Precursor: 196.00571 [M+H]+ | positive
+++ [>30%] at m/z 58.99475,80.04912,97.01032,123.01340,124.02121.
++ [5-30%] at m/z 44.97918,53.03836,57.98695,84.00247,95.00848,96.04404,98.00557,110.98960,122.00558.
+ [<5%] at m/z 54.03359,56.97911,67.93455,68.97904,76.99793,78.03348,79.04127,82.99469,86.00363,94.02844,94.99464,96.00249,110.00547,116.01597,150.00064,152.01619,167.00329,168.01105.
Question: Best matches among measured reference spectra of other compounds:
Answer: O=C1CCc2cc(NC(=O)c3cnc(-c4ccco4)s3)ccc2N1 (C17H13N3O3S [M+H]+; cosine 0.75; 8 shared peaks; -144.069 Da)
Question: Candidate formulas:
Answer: C6H7F2NS2 (-1.9 ppm), C5H3F2NO5 (+2.6 ppm), C8H5NO3S (-3.0 ppm)
Question: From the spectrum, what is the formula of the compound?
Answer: C8H5NO3S
Question: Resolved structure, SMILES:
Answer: O=C(O)c1cnc(-c2ccoc2)s1
Question: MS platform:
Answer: Orbitrap ID-X
Question: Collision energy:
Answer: NCE 60
